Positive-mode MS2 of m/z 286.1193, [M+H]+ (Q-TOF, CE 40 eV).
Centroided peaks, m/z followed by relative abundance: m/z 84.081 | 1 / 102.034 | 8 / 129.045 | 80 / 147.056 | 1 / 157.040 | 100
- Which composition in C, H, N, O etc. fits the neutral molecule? C15H15N3O3
- 2D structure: c12cc(C(=O)N3CCC(C)(C(=O)O)C3)ccc1nccn2
